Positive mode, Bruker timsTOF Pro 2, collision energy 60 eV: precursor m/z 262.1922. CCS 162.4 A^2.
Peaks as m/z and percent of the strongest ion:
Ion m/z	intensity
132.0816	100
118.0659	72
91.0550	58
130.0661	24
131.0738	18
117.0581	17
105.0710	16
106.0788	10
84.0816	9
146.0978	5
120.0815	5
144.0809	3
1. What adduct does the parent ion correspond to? [M+H]+
2. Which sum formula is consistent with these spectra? C15H23N3O
3. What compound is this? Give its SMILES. CCNC(=O)N1CCC(Nc2ccc(C)cc2)CC1
